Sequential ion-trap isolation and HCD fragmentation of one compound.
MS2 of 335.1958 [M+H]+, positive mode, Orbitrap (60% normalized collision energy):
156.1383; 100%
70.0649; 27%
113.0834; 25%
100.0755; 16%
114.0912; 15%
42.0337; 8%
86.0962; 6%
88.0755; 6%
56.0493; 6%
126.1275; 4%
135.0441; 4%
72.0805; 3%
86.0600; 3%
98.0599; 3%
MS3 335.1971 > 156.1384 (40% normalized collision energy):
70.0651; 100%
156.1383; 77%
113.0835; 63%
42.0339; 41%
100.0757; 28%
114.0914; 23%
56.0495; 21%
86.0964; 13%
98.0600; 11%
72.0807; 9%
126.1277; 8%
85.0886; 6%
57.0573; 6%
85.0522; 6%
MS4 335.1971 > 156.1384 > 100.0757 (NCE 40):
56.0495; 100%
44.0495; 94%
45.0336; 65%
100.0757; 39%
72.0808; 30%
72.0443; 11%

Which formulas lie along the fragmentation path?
C18H27N2O4+ -(C9H9NO3)-> C9H18NO+ -(C4H8)-> C5H10NO+
1. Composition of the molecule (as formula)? C18H26N2O4
2. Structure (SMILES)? CC(C)C1CN(C(C)C(=O)NCc2ccc(C(=O)O)cc2)CCO1
